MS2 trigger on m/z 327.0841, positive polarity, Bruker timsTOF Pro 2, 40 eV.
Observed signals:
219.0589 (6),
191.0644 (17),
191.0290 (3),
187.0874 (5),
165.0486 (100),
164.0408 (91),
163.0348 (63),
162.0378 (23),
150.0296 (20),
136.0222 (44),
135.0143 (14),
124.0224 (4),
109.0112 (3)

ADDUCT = [M+H]+
FORMULA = C14H18N2O3S2
SMILES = CCCS(=O)(=O)C(C)C(=O)N(C)c1nc2ccccc2s1
NAME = N-(1,3-benzothiazol-2-yl)-N-methyl-2-(propane-1-sulfonyl)propanamide
